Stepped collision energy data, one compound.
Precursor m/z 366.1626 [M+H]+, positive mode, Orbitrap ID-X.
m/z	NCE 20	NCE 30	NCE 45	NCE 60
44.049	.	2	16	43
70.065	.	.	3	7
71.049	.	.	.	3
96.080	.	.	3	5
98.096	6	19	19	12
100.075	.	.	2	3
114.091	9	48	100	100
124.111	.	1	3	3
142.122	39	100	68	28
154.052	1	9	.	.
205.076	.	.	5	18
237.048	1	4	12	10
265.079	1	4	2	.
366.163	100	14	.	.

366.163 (C21H24N3OS+) is most intense at low collision energy but is overtaken by 114.091 (C6H12NO+) at high collision energy.
Major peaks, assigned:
237.048 C14H9N2S+; 205.076 C14H9N2+; 142.122 C8H16NO+; 114.091 C6H12NO+; 98.096 C6H12N+; 44.049 C2H6N+
Assigned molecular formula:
C21H23N3OS
Structure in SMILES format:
c1ccc2c(c1)N(CCCN1CCC(O)CC1)c1cc(C#N)ccc1S2
Compound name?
periciazine
